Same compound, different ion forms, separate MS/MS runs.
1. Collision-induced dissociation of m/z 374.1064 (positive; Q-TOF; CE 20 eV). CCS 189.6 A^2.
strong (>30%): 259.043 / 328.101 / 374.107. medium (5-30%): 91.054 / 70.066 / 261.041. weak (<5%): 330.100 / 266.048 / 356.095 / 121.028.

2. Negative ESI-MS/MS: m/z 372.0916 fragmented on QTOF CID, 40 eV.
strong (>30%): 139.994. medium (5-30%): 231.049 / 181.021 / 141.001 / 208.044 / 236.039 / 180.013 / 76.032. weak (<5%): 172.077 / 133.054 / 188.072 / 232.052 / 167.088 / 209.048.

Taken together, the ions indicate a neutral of 373.0991 from 374.1064 as [M+H]+, 373.0989 from 372.0916 as [M-H]-.
1. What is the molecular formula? C19H19NO5S
2. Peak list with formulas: from the [M+H]+ precursor, 328.101 C18H18NO3S+, 259.043 C14H11O3S+, 91.054 C7H7+, 70.066 C4H8N+
3. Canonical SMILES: O=C(O)C1CCCN1C(=O)c1ccc(S(=O)(=O)Cc2ccccc2)cc1
